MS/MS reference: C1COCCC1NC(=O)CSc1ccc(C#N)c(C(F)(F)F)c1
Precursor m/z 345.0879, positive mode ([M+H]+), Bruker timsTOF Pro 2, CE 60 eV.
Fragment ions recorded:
+++ [30-100%] at m/z 152.031 / 196.003 [C9H4F2NS+].
++ [5-30%] at m/z 67.055 [C5H7+] / 85.065 [C5H9O+] / 98.060 [C5H8NO+] / 125.021 / 132.998 [C7H3NS+] / 146.006 [C8H4NS+] / 168.991 [C8H3F2S+] / 184.002 [C8H4F2NS+] / 216.010 [C9H5F3NS+].
+ [0-5%] at m/z 102.034 [C7H4N+] / 102.090 [C5H12NO+] / 151.004 / 180.026 / 188.999 / 192.026 / 193.027 / 194.995 [C9H3F2NS+] / 201.995.
